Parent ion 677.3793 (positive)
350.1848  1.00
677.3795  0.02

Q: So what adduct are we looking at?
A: [2M+Na]+
Q: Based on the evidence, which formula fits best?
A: C19H25N3O2
Q: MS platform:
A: Bruker timsTOF Pro 2
Q: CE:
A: 20/40/60 eV combined
Q: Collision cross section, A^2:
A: 283.0
